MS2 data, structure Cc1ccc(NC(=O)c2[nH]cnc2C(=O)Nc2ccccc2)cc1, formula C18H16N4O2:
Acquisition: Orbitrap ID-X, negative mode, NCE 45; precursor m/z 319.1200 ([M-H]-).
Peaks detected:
abundant at m/z 67.030 [C3H3N2-].
less abundant at m/z 41.998 [CNO-]	186.066 [C10H8N3O-]	200.082 [C11H10N3O-].
low abundance at m/z 143.061	212.045 [C11H6N3O2-]	226.061 [C12H8N3O2-]	319.119 [C18H15N4O2-].
